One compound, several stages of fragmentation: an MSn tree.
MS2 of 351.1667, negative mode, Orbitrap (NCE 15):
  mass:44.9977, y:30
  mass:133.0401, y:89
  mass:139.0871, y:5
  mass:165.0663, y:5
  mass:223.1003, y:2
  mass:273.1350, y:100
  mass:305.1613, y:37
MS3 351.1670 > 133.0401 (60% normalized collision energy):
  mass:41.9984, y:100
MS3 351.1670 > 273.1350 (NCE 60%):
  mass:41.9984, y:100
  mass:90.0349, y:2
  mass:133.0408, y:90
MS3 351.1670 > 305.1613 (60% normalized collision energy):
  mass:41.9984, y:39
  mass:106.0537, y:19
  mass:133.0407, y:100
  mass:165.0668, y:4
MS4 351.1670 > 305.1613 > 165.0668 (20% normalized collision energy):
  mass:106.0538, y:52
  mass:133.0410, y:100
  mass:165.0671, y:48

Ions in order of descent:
C16H23N4O5- -(C9H18N2O4)-> C7H5N2O-
C16H23N4O5- -(C2H6O3)-> C14H17N4O2-
C16H23N4O5- -(CH2O2)-> C15H21N4O3- -(C7H12N2O)-> C8H9N2O2-
1. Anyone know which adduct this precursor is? [M+HCOO]-
2. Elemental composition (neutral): C15H22N4O3
3. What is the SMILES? CNC1(CNC(=O)Nc2cccc(NC(=O)OC)c2)CCC1
